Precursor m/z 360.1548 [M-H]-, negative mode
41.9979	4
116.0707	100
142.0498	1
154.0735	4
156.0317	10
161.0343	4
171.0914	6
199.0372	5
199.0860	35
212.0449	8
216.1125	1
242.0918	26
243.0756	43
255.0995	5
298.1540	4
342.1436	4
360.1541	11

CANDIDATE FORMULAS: C18H26ClF2NO2 (+0.2 ppm), C11H20FN9O4 (-0.4 ppm), C14H19N9O3 (+2.7 ppm), C18H23N3O5 (-4.7 ppm); 31 CHNOPSFCl formulas within 5 ppm
FORMULA: C18H23N3O5
FRAGMENTS: 243.0756 C13H11N2O3-, 242.0918 C13H12N3O2-, 199.0860 C12H11N2O-, 171.0914 C11H11N2-, 116.0707 C5H10NO2-
CLASS: Carboxylic acids and derivatives
NAME: (S)-2-((S)-2-(2,4-dioxo-1,2-dihydroquinazolin-3(4H)-yl)-3-methylbutanamido)-3-methylbutanoic acid
SMILES: CC(C)C(NC(=O)C(C(C)C)n1c(=O)[nH]c2ccccc2c1=O)C(=O)O
INSTRUMENT: Orbitrap ID-X
COLLISION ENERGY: NCE 20/30/60 merged
